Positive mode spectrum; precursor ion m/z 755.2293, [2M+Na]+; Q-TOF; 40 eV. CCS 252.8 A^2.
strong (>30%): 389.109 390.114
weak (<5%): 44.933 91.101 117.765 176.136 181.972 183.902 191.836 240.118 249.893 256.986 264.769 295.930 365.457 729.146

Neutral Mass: 366.1214
Formula: C18H20F2N2O2S
Smiles: c1(OC(F)F)ccc(CCC(=O)N2CCC(c3nccs3)CC2)cc1
